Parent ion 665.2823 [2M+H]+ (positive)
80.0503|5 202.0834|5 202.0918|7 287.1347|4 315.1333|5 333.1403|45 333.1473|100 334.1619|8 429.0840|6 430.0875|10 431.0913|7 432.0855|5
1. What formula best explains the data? C17H20N2O5
2. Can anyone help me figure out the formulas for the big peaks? 315.1333 C17H19N2O4+; 80.0503 C5H6N+
3. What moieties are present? carboxylic acid; amide; lactam; benzene ring; morpholine
4. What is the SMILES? C1CN(C(=O)c2cccc(CN3CCCC3=O)c2)C(C(=O)O)CO1
5. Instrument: Bruker timsTOF Pro 2
6. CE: 20 eV
7. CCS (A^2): 238.4
